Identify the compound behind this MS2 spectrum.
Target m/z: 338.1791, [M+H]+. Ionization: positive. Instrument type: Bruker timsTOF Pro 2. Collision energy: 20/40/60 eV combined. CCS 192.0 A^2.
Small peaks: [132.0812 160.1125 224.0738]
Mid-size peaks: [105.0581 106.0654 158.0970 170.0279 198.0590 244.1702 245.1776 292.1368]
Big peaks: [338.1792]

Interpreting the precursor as [M+H]+ gives M = 338.1791 - 1.0073, i.e. 337.1718 Da.
31 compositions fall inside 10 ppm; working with C18H27NO3S (+2.0 ppm; RDBE 6).
Fragment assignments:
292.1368 C16H22NO2S+, loss of C2H6O
245.1776 C16H23NO+, loss of C2H5O2S
244.1702 C16H22NO+, loss of C2H6O2S
198.0590 C9H12NO2S+, loss of C9H16O
170.0279 C7H8NO2S+, loss of C11H20O
106.0654 C7H8N+, loss of C11H20O3S
105.0581 C7H7N+, loss of C11H21O3S
Fragment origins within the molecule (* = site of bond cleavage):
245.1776 *c1ccc(N2CCC(C3CCOCC3)CC2)cc1
244.1702 *c1ccc(N2CCC(C3CCOCC3)CC2)cc1
Answer: 1-[4-(ethanesulfonyl)phenyl]-4-(oxan-4-yl)piperidine; C18H27NO3S; CCS(=O)(=O)c1ccc(N2CCC(C3CCOCC3)CC2)cc1
